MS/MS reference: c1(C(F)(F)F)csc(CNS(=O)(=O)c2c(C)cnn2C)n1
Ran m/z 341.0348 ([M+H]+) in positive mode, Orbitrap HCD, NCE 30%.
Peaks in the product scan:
mass/charge: 97.076,184.004,177.033,159.022,244.966,143.027,111.055,188.049,181.004,95.060,54.034,165.994,262.062
I: 100,42,33,27,11,9,8,6,5,4,3,3,2
ann: C5H9N2+,-,-,C5H7N2O2S+,C5H4F3N2O2S2+,C5H7N2OS+,-,C6H10N3O2S+,C5H4F3N2S+,C5H7N2+,-,C5H3F3NS+,-
